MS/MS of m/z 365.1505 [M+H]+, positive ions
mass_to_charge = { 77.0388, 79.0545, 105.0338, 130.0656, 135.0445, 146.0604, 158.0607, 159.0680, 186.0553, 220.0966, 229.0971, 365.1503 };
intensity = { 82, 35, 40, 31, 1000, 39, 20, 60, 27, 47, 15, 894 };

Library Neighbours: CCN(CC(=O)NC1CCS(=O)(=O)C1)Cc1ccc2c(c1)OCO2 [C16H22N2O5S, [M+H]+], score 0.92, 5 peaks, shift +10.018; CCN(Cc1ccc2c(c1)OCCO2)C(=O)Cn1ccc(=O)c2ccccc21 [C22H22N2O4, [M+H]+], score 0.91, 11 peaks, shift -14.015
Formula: C21H20N2O4
Fragments: 220.0966 C12H14NO3+; 159.0680 C10H9NO+; 135.0445 C8H7O2+; 105.0338 C7H5O+; 77.0388 C6H5+
Smiles: CCN(Cc1ccc2c(c1)OCO2)C(=O)Cn1ccc(=O)c2ccccc21
Instrument: Bruker timsTOF Pro 2
Collision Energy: 20/40/60 eV combined
Ccs: 185.2
